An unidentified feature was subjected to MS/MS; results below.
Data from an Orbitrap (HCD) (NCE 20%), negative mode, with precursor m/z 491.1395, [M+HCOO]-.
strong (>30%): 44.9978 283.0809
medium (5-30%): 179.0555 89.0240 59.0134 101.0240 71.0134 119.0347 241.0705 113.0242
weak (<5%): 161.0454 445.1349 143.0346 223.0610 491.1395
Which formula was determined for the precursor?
C20H27O14-
Which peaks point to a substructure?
113.0242 = hexuronic-acid or hexose ring fragment, 59.0134 = acetate or sugar cross-ring ion
Q: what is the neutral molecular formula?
C19H26O12
Classify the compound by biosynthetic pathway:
Terpenoids; Monoterpenoids; Iridoids monoterpenoids
Can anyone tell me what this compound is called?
Daphylloside
Report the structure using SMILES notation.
O1C=C(C(=O)OC)C2C(O)C=C(COC(C)=O)C2C1OC1OC(CO)C(O)C(O)C1O
